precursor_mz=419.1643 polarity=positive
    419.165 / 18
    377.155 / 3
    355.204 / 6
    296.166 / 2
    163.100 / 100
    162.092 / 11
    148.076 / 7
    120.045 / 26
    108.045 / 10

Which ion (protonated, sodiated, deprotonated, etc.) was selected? [M+H]+. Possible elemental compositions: C21H26N2O5S (+1.9 ppm), C16H32FO7PS (-4.8 ppm), C17H28ClN4O4P (+8.0 ppm); 171 CHNOPSFCl formulas within 10 ppm. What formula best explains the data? C21H26N2O5S. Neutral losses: C2H2O (ketene) to 377.155. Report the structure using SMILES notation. COc1ccc(CCNC(C)=O)cc1S(=O)(=O)N1CC(C)(C)Oc2ccccc21. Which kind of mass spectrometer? Bruker timsTOF Pro 2. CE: 20/40/60 eV combined. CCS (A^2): 199.7.
